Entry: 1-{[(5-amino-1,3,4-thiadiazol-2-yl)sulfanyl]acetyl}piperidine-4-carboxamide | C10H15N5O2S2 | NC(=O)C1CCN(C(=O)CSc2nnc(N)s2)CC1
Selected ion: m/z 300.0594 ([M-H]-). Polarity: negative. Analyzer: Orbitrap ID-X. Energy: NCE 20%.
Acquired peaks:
57.9751 <999> (CNS-), 66.0092 <43>, 89.9472 <22>, 97.9813 <110> (C2N3S-), 130.9612 <97> (C2HN3S2-), 171.9640 <72> (C4H2N3OS2-), 300.0594 <698> (C10H14N5O2S2-)
